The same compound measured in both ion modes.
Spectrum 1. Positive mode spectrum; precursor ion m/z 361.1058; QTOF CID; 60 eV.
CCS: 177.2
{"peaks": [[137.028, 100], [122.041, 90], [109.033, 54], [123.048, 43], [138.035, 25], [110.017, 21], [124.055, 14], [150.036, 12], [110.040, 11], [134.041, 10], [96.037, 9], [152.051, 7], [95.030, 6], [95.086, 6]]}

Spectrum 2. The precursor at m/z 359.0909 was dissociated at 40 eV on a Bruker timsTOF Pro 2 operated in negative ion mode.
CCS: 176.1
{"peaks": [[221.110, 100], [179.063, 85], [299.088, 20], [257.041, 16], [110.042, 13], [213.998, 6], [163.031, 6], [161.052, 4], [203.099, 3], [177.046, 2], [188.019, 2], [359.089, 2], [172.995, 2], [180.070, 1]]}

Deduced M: 360.0985 from 361.1058 as [M+H]+, 360.0982 from 359.0909 as [M-H]-.
Proposed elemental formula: C15H21FN2O3S2. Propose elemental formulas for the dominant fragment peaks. from the [M-H]- precursor, 299.088 C13H16FN2O3S-, 257.041 C10H10FN2O3S-, 221.110 C12H14FN2O-, 179.063 C9H8FN2O-, 110.042 C6H5FN-. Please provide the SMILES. CC(C)C1CN(C(=O)c2cc(F)ccc2NS(C)(=O)=O)CCS1. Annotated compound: N-{4-fluoro-2-[2-(propan-2-yl)thiomorpholine-4-carbonyl]phenyl}methanesulfonamide.
